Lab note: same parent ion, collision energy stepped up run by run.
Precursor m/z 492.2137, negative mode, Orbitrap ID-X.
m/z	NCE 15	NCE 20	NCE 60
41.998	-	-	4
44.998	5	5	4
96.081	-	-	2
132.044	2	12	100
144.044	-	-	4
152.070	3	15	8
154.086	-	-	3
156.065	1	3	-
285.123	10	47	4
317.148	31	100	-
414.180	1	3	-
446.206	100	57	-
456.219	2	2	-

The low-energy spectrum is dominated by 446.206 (C26H28N3O4-), the high-energy spectrum by 132.044 (C8H6NO-).
Which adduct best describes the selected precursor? [M+HCOO]-. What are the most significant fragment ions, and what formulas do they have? 446.206 C26H28N3O4-; 317.148 C17H21N2O4-; 285.123 C16H17N2O3-; 152.070 C8H10NO2-; 132.044 C8H6NO-. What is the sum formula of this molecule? C26H29N3O4. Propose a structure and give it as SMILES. COC(=O)C(Cc1c[nH]c2ccccc12)NC(=O)C(CC(C)C)N1Cc2ccccc2C1=O. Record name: EiM08-03966.
